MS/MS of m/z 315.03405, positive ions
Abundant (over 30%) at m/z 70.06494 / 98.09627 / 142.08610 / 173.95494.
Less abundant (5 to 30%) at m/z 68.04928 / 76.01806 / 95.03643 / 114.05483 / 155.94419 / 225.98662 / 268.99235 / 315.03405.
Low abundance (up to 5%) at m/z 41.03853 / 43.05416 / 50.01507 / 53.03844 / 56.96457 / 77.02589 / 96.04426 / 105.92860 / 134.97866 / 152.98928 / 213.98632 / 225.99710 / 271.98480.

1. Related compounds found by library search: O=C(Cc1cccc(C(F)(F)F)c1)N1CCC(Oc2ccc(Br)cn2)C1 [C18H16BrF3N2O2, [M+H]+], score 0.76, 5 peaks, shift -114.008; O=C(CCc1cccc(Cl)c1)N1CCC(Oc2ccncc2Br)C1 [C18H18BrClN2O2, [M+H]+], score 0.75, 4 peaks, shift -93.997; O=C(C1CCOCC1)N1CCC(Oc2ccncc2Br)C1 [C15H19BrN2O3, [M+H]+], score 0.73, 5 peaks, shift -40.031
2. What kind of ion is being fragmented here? [M+H]+
3. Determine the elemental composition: C12H15BrN2O3
4. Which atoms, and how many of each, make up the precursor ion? C12H16BrN2O3+
5. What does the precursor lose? C2H6O (ethanol) to 268.99235
6. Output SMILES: CCOC(=O)N1CCC(Oc2ccc(Br)cn2)C1
7. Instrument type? Orbitrap ID-X, MSn scans merged into one pseudo-MS2
8. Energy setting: merged NCE 20/30/40/60
